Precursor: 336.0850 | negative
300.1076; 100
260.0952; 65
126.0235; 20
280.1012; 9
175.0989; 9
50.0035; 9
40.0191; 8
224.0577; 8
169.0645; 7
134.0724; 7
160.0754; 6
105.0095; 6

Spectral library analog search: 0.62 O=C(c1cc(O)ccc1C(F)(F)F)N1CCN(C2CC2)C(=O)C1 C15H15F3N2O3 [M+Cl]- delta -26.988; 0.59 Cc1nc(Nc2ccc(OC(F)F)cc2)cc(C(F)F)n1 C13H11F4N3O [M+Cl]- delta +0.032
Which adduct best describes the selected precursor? [M+Cl]-
MolecularFormula: C12H14F3N5O
Structure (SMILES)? Cc1nn(C)c(C)c1-c1cc(C(=O)NCC(F)(F)F)[nH]n1
Instrument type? Orbitrap ID-X, MSn scans merged into one pseudo-MS2
Energy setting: NCE 15/20/40/60 merged
